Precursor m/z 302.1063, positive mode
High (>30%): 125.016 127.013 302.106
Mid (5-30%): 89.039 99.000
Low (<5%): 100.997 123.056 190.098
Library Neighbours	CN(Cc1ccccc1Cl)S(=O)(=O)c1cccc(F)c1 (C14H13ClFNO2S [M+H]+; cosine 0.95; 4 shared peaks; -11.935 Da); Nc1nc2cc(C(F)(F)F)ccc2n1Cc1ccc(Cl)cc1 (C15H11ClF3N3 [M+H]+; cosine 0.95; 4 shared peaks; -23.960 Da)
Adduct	[M+H]+
Formula	C16H16ClN3O
Fragments	125.016 C7H6Cl+, 89.039 C7H5+
Smiles	N#CCCCOc1cccnc1NCc1ccc(Cl)cc1
Instrument	Bruker timsTOF Pro 2
Collision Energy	20/40/60 eV combined
Ccs	169.2
